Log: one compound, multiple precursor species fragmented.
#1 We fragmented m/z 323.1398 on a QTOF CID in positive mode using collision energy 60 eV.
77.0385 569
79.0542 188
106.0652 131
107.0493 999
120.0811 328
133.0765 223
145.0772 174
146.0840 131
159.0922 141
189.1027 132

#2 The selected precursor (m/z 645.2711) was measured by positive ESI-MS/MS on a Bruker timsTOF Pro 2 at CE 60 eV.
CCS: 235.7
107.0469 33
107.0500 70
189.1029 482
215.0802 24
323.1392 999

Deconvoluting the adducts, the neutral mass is 322.1325 from 323.1398 as [M+H]+; 322.1319 from 645.2711 as [2M+H]+.
Formula: C19H18N2O3
Fragments: from the [2M+H]+ precursor, 323.1392 C19H19N2O3+, 189.1029 C11H13N2O+, 107.0500 C7H7O+
Smiles: Cc1coc(-c2ccc(C)c(NC(=O)Cc3cccc(O)c3)c2)n1
